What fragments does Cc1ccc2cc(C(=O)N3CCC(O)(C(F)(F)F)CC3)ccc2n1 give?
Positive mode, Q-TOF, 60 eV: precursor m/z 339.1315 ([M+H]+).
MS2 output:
77.039,9
91.055,2
103.055,7 [C5H8FO+]
115.055,10
127.055,3
128.050,22 [C6H7FNO+]
142.066,9
143.074,94 [C10H9N+]
144.081,100 [C10H10N+]
157.089,3
170.097,2
172.076,29 [C11H10NO+]
187.088,3
199.087,12 [C12H11N2O+]
269.130,3 [C16H17N2O2+]
321.123,2 [C17H16F3N2O+]
339.130,3 [C17H18F3N2O2+]
CCS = 181.5
